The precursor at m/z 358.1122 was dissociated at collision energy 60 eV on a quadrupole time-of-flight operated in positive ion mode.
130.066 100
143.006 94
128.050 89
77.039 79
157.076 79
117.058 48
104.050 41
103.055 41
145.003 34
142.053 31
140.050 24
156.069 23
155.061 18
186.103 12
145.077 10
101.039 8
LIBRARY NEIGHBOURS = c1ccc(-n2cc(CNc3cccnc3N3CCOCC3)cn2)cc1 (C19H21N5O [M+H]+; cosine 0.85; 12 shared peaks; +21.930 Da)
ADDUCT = [M+H]+
NEUTRAL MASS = 357.1044
FORMULA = C19H17ClFN3O
SMILES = CN(Cc1cnn(-c2ccccc2)c1)C(=O)Cc1c(F)cccc1Cl
